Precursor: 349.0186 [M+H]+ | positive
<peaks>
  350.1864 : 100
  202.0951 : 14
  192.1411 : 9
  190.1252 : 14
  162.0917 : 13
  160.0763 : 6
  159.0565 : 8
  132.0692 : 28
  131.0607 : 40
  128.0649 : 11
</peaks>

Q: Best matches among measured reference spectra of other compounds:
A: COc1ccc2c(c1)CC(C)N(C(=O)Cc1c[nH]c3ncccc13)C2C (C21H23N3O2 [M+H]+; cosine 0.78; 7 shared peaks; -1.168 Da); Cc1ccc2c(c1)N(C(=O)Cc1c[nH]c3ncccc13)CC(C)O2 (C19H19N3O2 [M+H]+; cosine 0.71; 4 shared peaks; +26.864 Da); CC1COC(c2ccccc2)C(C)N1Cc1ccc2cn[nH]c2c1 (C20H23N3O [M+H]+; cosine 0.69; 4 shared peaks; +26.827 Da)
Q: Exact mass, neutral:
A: 348.0110
Q: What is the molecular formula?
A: C15H13BrN2O3
Q: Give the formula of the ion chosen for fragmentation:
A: C15H14BrN2O3+
Q: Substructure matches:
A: amide; benzene ring; pyridine; aryl bromide
Q: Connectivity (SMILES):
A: O=C(NCC1COc2ccccc2O1)c1ccncc1Br
Q: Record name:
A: 3-bromo-N-[(2,3-dihydro-1,4-benzodioxin-2-yl)methyl]pyridine-4-carboxamide
Q: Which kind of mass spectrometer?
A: Bruker timsTOF Pro 2
Q: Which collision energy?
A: 20/40/60 eV combined
Q: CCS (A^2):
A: 193.8
